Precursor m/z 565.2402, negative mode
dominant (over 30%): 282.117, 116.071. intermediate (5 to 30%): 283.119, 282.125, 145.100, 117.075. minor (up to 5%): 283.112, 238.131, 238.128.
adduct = [2M-H]-
neutral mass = 283.1242
formula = C14H21NO3S
fragments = 282.117 C14H20NO3S-; 238.128 C13H20NOS-; 116.071 C5H10NO2-
groups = carboxylic acid; amide; thiophene
smiles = C(NC(=O)CCCc1ccc(C)s1)(C(=O)O)C(C)C
instrument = Bruker timsTOF Pro 2
collision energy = 40 eV
ccs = 238.9
